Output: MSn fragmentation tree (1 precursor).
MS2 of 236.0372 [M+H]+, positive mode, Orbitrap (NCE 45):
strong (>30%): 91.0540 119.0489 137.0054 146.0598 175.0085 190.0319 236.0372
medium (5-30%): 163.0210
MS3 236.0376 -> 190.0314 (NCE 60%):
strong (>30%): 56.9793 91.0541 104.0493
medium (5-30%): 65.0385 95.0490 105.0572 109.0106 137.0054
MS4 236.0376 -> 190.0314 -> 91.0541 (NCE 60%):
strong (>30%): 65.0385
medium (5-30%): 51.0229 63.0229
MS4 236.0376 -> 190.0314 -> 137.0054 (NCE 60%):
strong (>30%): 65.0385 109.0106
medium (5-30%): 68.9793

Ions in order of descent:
C11H10NO3S+ -(CH2O2)-> C10H8NOS+ -(C3HNOS)-> C7H7+
C11H10NO3S+ -(CH2O2)-> C10H8NOS+ -(C3H3N)-> C7H5OS+
{"formula": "C11H9NO3S", "smiles": "COc1ccccc1-c1nc(C(=O)O)cs1"}
